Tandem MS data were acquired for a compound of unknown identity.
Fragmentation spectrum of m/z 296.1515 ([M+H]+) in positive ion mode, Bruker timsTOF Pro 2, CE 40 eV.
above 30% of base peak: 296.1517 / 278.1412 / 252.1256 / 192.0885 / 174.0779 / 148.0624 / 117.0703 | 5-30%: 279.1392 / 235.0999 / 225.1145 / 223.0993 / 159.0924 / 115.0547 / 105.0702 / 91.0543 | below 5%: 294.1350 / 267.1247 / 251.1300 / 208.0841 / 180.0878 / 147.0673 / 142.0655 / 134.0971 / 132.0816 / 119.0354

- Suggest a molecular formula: C16H17N5O
- Which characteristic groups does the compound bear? alcohol, aniline nitrogen, benzene ring, pyrazole, pyrimidine
- Any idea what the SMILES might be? OCCn1ncc2c(N3CCc4ccccc4C3)ncnc21
